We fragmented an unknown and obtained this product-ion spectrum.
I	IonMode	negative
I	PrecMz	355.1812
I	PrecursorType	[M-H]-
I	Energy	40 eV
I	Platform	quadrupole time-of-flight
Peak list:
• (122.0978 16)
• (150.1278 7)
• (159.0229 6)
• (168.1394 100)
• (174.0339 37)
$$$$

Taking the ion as [M-H]-, the neutral mass is 355.1812 + 1.0073 = 356.1885 Da.
Formula: C16H28N4O3S, +0.7 ppm, RDBE 5 (one of 47 candidates at 10 ppm).
Fragments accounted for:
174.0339 C5H8N3O2S-, loss of C11H19NO
168.1394 C10H18NO-, loss of C6H9N3O2S
159.0229 C5H7N2O2S-, loss of C11H20N2O
150.1278 C10H16N-, loss of C6H11N3O3S
122.0978 C8H12N-, loss of C8H15N3O3S
Fragment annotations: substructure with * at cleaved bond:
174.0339 *NS(=O)(=O)c1cn(C)c(C)n1
168.1394 *CC(=O)NCCC1CCCCC1
159.0229 *S(=O)(=O)c1cn(C)c(C)n1
Conclusion: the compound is Cc1nc(S(=O)(=O)NCCC(=O)NCCC2CCCCC2)cn1C, formula C16H28N4O3S.
